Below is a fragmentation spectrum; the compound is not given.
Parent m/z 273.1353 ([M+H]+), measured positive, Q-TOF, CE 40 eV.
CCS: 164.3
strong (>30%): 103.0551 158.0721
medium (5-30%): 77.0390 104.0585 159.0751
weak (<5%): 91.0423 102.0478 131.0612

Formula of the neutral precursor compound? C14H16N4O2
Predicted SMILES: O=C(O)C1CCCN1Cc1cnn(-c2ccccc2)n1
